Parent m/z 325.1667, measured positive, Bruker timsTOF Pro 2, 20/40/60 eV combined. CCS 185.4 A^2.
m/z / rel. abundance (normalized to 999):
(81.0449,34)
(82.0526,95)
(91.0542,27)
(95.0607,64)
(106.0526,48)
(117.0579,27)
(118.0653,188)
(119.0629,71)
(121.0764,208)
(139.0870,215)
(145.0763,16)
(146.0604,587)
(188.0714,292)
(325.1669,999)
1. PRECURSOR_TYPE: [M+H]+
2. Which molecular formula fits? C18H20N4O2
3. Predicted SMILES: O=C(NC1CCc2nccn2C1)C1CC(=O)N(c2ccccc2)C1
